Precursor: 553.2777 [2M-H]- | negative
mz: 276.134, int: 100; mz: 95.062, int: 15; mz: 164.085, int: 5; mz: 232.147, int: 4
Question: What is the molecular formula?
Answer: C14H19N3O3
Question: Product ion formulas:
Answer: 276.134 C14H18N3O3-; 232.147 C13H18N3O-; 164.085 C8H10N3O-; 95.062 C5H7N2-
Question: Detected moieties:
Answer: carboxylic acid, amide, pyrazole
Question: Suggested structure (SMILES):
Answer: Cc1cn(C)nc1C(=O)NC1CC2CC(C(=O)O)CC21
Question: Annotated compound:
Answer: rac-(1R,5R,6S)-6-(1,4-dimethyl-1H-pyrazole-3-amido)bicyclo[3.2.0]heptane-3-carboxylic acid
Question: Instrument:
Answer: Bruker timsTOF Pro 2
Question: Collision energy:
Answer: 60 eV
Question: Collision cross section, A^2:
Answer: 229.4
